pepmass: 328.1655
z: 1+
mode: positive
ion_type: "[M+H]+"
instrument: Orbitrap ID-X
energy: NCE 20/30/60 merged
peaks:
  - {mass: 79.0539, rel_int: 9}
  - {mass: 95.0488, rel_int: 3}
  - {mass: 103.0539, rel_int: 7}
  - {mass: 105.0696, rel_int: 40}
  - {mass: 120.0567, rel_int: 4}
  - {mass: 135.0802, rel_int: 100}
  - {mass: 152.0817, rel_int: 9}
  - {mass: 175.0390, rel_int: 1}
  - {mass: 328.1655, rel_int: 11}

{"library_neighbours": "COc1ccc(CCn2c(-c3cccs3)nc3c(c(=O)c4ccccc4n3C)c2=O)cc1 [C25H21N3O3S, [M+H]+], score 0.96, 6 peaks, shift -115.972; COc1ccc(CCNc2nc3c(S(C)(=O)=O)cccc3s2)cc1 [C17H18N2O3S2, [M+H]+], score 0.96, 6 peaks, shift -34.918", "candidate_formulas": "C18H21N3O3 (-0.2 ppm), C9H23FN7O3P (-0.5 ppm), C13H22ClN7O (+2.4 ppm); 17 CHNOPSFCl formulas within 5 ppm", "formula": "C18H21N3O3", "groups": "methoxy, benzene ring", "smiles": "CCCc1nc(-c2noc(CC(C)c3ccccc3OC)n2)co1"}
